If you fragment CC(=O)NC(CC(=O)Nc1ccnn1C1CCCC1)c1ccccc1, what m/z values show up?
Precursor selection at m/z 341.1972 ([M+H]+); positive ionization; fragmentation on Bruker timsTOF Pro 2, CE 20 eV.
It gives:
84.057 (128), 106.066 (100), 131.050 (224), 148.076 (557), 152.119 (616), 172.088 (45), 178.099 (61), 190.087 (933), 214.098 (487), 273.135 (90), 282.161 (341), 341.198 (999)
